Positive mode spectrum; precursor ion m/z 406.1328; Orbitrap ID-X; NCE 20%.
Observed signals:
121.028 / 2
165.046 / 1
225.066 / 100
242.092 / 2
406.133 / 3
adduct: [M+H]+
candidate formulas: C12H22ClF6N3O3 (+0.3 ppm), C23H20ClN3O2 (+2.8 ppm), C17H22ClF2N3O4 (-2.9 ppm); 76 CHNOPSFCl formulas within 5 ppm
formula: C23H20ClN3O2
precursor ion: C23H21ClN3O2+
groups: amide; benzene ring; pyridine; aryl chloride
smiles: c1cc(C(=O)Nc2ccc(C(=O)NCC3(c4ccc(Cl)cc4)CC3)cc2)ccn1
